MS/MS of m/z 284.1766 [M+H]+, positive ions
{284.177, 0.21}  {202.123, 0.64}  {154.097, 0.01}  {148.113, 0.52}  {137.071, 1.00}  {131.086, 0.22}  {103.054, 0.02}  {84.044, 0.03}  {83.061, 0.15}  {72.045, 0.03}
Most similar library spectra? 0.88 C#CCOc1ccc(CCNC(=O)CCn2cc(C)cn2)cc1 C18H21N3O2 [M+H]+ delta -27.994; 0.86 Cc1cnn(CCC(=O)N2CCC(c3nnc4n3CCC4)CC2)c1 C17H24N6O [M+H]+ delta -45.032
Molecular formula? C17H21N3O
MS2 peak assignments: 202.123 C13H16NO+; 148.113 C10H14N+; 137.071 C7H9N2O+; 131.086 C10H11+; 83.061 C4H7N2+
Which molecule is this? 3-(4-methyl-1H-pyrazol-1-yl)-N-[(1-phenylcyclopropyl)methyl]propanamide
Output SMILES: Cc1cnn(CCC(=O)NCC2(c3ccccc3)CC2)c1
MS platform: Bruker timsTOF Pro 2
CE: 20 eV
CCS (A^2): 170.2
